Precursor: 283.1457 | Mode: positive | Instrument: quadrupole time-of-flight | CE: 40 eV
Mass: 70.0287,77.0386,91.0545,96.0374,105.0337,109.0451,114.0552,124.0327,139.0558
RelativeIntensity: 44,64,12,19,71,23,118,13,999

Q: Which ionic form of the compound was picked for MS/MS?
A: [M+H]+
Q: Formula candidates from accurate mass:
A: C14H19FN2O3 (+1.6 ppm), C8H20FN6O2P (+5.3 ppm), C22H18 (-8.6 ppm); 23 CHNOPSFCl formulas within 10 ppm
Q: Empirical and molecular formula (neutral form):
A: C14H19FN2O3
Q: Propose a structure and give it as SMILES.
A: COc1ccc(CN(C)C(=O)N2CCOCC2)cc1F
